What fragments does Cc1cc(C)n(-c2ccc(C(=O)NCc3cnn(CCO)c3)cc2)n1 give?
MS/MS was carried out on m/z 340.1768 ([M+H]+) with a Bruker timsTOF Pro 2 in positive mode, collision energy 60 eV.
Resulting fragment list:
mz=81.045 int=100
mz=125.072 int=28
mz=172.100 int=24
mz=173.107 int=19
mz=130.066 int=19
mz=117.058 int=16
mz=216.114 int=14
mz=171.092 int=13
